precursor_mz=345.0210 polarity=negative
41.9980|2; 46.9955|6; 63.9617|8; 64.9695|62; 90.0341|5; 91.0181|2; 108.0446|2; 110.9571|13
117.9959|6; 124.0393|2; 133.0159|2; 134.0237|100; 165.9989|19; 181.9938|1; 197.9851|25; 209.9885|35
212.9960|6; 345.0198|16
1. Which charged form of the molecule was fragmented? [M-H]-
2. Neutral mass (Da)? 346.0293
3. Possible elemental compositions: C17H8F2O6 (-1.8 ppm), C12H14N2O6S2 (-3.0 ppm), C7H13Cl2FN8OS (-3.3 ppm), C11H13ClF2O8 (+4.6 ppm); 66 CHNOPSFCl formulas within 5 ppm
4. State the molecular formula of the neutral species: C12H14N2O6S2
5. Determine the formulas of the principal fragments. 209.9885 C5H8NO4S2-, 134.0237 C7H4NO2-, 64.9695 HO2S-
6. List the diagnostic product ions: 41.9980 = cyanate
7. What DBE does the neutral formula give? 7
8. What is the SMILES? CSCCC(NS(=O)(=O)c1ccc2[nH]c(=O)oc2c1)C(=O)O
9. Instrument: Orbitrap ID-X
10. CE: NCE 20/30/60 merged
